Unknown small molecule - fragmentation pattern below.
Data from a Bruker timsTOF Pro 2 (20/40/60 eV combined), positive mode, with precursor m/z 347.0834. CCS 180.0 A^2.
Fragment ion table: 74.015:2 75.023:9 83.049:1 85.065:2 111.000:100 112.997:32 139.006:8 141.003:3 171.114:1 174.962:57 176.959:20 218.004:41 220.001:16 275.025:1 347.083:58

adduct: [M+H]+
neutral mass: 346.0754
precursor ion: C14H20ClN2O4S+
fragments: 218.004 C8H9ClNO2S+, 174.962 C6H4ClO2S+, 111.000 C6H4Cl+
formula: C14H19ClN2O4S
rdbe: 6
groups: amide; sulfonamide; benzene ring; aryl chloride
smiles: c1(Cl)ccc(S(=O)(=O)N(C)CC(=O)NCC2CCOC2)cc1
